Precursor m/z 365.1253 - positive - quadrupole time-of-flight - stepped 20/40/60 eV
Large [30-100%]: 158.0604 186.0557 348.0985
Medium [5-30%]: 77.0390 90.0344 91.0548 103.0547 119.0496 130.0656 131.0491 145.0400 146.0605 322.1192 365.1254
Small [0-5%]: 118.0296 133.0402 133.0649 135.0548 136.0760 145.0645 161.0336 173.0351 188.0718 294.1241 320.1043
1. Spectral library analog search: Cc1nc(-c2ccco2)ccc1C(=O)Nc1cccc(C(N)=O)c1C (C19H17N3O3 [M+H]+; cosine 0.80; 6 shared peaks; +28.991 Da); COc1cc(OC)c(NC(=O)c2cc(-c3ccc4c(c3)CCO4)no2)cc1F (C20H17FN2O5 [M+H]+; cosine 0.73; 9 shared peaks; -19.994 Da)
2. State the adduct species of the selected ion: [M+H]+
3. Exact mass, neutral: 364.1172
4. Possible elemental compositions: C19H16N4O4 (+2.4 ppm), C17H24ClF2O2P (+2.7 ppm), C14H16F4N4O3 (+6.0 ppm), C12H25FO9S (-6.3 ppm), C12H13FN10O3 (+6.6 ppm); 111 CHNOPSFCl formulas within 10 ppm
5. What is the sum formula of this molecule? C19H16N4O4
6. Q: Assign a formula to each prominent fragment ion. 348.0985 C19H14N3O4+, 186.0557 C11H8NO2+, 158.0604 C10H8NO+, 146.0605 C9H8NO+, 103.0547 C8H7+
7. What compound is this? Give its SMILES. NC(=O)Nc1cccc(NC(=O)c2cc(-c3ccc4c(c3)CCO4)no2)c1
